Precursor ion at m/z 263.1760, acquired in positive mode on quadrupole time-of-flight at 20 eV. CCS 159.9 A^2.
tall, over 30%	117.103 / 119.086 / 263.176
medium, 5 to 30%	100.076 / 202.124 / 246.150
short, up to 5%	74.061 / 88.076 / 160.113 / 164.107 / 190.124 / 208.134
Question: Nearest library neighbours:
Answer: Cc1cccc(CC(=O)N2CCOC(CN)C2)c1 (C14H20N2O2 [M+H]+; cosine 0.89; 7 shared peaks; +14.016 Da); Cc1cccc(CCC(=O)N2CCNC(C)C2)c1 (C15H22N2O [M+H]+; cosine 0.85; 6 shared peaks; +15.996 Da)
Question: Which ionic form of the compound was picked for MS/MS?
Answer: [M+H]+
Question: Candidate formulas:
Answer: C15H22N2O2 (+2.3 ppm), C13H27O3P (-4.0 ppm), C10H23ClN6 (+5.5 ppm); 7 CHNOPSFCl formulas within 10 ppm
Question: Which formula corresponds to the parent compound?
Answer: C15H22N2O2
Question: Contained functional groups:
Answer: amide; primary amine; benzene ring; morpholine
Question: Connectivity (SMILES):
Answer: Cc1ccc(C)c(CC(=O)N2CCOC(CN)C2)c1
